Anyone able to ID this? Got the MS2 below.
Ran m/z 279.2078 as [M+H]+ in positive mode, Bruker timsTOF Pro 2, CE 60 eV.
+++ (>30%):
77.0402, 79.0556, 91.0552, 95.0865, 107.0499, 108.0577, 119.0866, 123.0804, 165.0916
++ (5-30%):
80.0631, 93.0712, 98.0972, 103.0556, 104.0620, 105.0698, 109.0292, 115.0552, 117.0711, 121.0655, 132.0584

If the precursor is [M+H]+, then M = 279.2078 - 1.0073 = 278.2005 Da.
Formula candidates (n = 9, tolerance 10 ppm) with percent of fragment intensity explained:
C16H26N2O2 +3.9 ppm, 98%
C11H27ClN6 +7.0 ppm, 32%
C9H23FN8O +9.5 ppm, 62%
A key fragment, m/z 109.0292, matches C6H5O2+ derived from C16H26N2O2 and has no counterpart in C9H23FN8O.
Top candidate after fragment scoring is C16H26N2O2 at +3.9 ppm with RDBE 5.
Subformula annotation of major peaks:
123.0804 C8H11O+, loss of C8H16N2O
108.0577 C7H8O+, loss of C9H19N2O
107.0499 C7H7O+, loss of C9H20N2O
95.0865 C7H11+, loss of C9H16N2O2
91.0552 C7H7+, loss of C9H20N2O2
ID: Cc1oc(C(C)(C)C)cc1C(=O)N1CCC(CN)CC1  FORMULA: C16H26N2O2
